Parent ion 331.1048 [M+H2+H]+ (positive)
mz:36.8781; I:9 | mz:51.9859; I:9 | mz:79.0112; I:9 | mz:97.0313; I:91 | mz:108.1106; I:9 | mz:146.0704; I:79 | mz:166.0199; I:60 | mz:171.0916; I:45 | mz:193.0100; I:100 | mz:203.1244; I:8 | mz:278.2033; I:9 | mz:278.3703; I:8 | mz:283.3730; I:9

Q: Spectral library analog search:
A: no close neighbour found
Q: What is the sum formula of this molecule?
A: C15H12F4N2O2
Q: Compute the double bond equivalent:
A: 9
Q: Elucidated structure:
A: COc1ccccc1N(CC(F)(F)F)C(=O)c1ccncc1F
Q: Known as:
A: 3-fluoro-N-(2-methoxyphenyl)-N-(2,2,2-trifluoroethyl)pyridine-4-carboxamide
Q: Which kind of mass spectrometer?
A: Bruker timsTOF Pro 2
Q: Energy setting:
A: stepped 20/40/60 eV
Q: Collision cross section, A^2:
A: 175.7
